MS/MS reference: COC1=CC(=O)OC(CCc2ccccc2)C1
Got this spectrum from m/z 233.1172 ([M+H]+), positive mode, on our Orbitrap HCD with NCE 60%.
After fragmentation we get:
below 5% at m/z 129.070 [C10H9+]	155.086 [C12H11+]	65.038 [C5H5+]	128.062 [C10H8+].
5-30% at m/z 153.070 [C12H9+].
above 30% of base peak at m/z 91.054 [C7H7+]	117.070 [C9H9+]	115.054 [C9H7+].
